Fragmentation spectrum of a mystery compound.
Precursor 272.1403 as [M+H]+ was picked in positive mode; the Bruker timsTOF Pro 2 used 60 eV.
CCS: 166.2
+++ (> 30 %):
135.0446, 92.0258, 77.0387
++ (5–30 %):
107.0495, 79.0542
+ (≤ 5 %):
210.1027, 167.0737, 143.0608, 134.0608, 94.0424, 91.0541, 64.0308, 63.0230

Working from [M+H]+: M = 272.1403 - 1.0073 = 271.1330 Da.
Taking C15H17N3O2 from the 19 candidates at 10 ppm (+3.5 ppm error, RDBE 9).
Main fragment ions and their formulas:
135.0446 C8H7O2+, loss of C7H11N3; methylenedioxybenzyl or methoxybenzoyl
107.0495 C7H7O+, loss of C8H11N3O
92.0258 C4H2N3+, loss of C11H16O2
79.0542 C6H7+, loss of C9H11N3O2
77.0387 C6H5+, loss of C9H13N3O2; phenyl
Proposed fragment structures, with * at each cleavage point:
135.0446 *C(=O)c1ccc(OC)cc1
107.0495 *c1ccc(OC)cc1
92.0258 *Nc1[nH]nc(*)c1C
79.0542 *c1ccc(*)cc1
The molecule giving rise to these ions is COc1ccc(C(=O)Nc2[nH]nc(C3CC3)c2C)cc1 (C15H17N3O2).
